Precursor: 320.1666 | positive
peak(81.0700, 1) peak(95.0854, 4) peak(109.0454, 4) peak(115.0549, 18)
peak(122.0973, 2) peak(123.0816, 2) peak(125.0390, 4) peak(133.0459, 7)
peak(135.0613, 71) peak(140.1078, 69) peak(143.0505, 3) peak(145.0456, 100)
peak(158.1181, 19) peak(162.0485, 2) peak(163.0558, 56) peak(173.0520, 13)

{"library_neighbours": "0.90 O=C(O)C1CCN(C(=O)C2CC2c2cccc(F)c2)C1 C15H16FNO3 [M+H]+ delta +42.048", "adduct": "[M+H]+", "formula": "C18H22FNO3", "fragments": "145.0456 C10H6F+, 140.1078 C8H14NO+, 135.0613 C9H8F+", "groups": "carboxylic acid, amide, benzene ring, piperidine, aryl fluoride", "smiles": "O=C(O)CCC1CCCCN1C(=O)C1CC1c1ccc(F)cc1", "instrument": "Bruker timsTOF Pro 2", "collision_energy": "40 eV", "ccs": "175.4"}
